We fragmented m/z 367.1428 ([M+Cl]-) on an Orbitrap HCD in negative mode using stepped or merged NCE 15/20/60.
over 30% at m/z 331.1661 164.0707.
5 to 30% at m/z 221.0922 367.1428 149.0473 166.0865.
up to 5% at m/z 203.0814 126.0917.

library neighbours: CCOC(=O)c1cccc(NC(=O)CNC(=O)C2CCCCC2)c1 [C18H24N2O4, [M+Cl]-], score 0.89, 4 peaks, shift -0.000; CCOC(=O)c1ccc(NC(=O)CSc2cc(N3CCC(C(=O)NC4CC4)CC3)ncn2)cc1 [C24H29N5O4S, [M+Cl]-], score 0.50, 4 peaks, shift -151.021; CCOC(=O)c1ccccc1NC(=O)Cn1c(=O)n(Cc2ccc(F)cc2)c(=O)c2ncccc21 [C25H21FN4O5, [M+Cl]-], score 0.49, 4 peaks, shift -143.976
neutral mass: 332.1736
formula: C18H24N2O4
fragments: 331.1661 C18H23N2O4-; 221.0922 C11H13N2O3-; 164.0707 C9H10NO2-
neutral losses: ClH (hydrogen chloride) to 331.1661
groups: ester, amide, methoxy, benzene ring
smiles: COC(=O)c1ccc(NC(=O)CNC(=O)C2CCCCC2)c(C)c1
